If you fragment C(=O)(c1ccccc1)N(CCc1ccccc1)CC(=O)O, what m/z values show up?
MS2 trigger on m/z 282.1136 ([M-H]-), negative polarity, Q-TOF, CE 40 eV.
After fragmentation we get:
[77.039, 0.98] = C6H5-
[91.054, 1.00] = C7H7-
[119.050, 0.37] = C8H7O-
[132.044, 0.19] = C8H6NO-
[134.061, 0.78] = C8H8NO-
[144.043, 0.11] = C9H6NO-
[146.062, 0.08] = C9H8NO-
[193.100, 0.05]
CCS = 259.3
